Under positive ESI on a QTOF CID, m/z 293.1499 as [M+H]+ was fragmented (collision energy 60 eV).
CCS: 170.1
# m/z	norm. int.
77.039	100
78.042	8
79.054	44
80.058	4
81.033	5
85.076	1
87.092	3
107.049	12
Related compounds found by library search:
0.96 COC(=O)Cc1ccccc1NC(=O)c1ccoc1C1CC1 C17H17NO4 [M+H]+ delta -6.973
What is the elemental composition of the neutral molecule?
C15H20N2O4
Major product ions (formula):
107.049 C7H7O+, 87.092 C4H11N2+, 81.033 C5H5O+, 79.054 C6H7+, 77.039 C6H5+
Proposed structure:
CCOC(=O)N1CCN(C(=O)C2CC2c2ccco2)CC1
